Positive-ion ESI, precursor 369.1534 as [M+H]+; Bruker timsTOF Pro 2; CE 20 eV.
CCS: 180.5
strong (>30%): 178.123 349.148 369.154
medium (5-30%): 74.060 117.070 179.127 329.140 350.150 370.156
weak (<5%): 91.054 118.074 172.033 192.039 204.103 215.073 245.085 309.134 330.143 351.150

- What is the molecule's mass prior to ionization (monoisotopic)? 368.1460
- Candidate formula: C17H19F3N4O2
- Rings/DBs: 9
- SMILES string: C(=O)(Nc1cn(C)nc1C(F)(F)F)N1CCOC(Cc2ccccc2)C1
